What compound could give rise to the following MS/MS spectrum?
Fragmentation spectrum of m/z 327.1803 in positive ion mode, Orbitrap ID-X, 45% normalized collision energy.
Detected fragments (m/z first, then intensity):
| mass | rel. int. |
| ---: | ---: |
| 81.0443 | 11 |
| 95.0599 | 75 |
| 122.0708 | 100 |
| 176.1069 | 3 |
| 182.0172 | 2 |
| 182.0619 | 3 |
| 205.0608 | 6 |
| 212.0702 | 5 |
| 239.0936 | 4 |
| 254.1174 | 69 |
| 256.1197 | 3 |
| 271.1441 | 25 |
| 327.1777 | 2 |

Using [M+H]+, the arithmetic 327.1803 - 1.0073 gives 326.1730 Da for M.
Mass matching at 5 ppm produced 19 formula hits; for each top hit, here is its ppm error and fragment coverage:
C11H19FN10O +0.9 ppm, 62%
C13H23ClN8 -1.2 ppm, 63%
C18H22N4O2 -3.8 ppm, 96%
C9H24FN8O2P -4.2 ppm, 64%
C14H18N10 +4.4 ppm, 61%
C18H22N4O2 was retained as the molecular formula: -3.8 ppm, RDBE 10, best fragment agreement.
What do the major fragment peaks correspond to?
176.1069 C11H14NO+, loss of C7H9N3O
122.0708 C6H8N3+, loss of C12H15NO2
95.0599 C5H7N2+, loss of C13H16N2O2
Cleavage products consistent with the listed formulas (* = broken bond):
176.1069 *N1CCCCc2c(OC)cccc21
122.0708 *c1cc(C)nc(NC)n1
95.0599 *c1cc(C)nc(*)n1
Result: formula C18H22N4O2, SMILES CNc1nc(C)cc(C(=O)N2CCCCc3c(OC)cccc32)n1
